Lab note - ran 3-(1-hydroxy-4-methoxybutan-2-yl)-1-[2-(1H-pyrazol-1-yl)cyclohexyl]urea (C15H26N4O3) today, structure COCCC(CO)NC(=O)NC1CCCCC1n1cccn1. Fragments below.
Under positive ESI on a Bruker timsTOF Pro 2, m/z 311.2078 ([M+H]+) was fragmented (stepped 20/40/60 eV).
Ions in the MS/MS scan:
192.1137 100
184.0587 9
166.1350 24
121.1071 22
120.1027 34
102.0932 11
98.0963 18
81.0704 32
79.0552 17
77.0398 11
Collision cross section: 171.8
